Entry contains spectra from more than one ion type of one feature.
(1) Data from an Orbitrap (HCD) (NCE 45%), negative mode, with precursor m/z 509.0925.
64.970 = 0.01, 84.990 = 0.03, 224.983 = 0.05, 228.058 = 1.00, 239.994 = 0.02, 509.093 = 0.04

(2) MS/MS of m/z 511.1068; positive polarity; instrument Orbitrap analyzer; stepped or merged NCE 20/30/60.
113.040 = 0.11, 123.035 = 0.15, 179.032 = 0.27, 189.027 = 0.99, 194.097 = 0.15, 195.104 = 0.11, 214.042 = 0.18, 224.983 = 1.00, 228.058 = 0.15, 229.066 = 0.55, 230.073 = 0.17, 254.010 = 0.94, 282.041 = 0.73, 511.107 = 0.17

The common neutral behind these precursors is 510.0998 from 509.0925 as [M-H]-; 510.0995 from 511.1068 as [M+H]+.
1. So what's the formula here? C24H22ClF3N2O3S
2. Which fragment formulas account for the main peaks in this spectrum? from the [M+H]+ precursor, 282.041 C10H11F3NO3S+, 254.010 C8H7F3NO3S+, 230.073 C14H13ClN+, 224.983 C7H4F3O3S+, 214.042 C13H9ClN+
3. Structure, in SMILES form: c1cc(S(=O)(=O)NCCCN2c3ccccc3CCc3ccc(Cl)cc32)ccc1OC(F)(F)F
4. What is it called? RTC-5
